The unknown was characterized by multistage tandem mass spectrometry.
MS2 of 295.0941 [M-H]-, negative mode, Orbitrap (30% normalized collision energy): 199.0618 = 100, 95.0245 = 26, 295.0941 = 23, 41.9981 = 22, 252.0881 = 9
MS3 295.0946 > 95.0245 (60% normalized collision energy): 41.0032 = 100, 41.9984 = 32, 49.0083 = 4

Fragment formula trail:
C14H11N6O2- -(C10H8N4O)-> C4H3N2O-
formula: C14H12N6O2
smiles: Cc1nc(-c2cccc(NC(=O)c3ccc(=O)[nH]n3)c2)n[nH]1
